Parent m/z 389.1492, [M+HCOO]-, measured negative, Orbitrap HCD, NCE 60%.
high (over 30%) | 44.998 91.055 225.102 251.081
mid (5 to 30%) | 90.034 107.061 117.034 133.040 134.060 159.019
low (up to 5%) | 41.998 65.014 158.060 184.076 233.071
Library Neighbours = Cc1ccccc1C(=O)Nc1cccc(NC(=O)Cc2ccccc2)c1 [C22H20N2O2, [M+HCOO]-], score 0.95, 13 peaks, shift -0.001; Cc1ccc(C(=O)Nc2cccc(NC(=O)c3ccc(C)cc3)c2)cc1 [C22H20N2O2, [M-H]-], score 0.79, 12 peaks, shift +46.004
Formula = C22H20N2O2
Precursor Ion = C23H21N2O4-
Diagnostic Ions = 41.998 = cyanate
Rdbe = 14
Smiles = Cc1ccc(NC(=O)c2cccc(NC(=O)Cc3ccccc3)c2)cc1
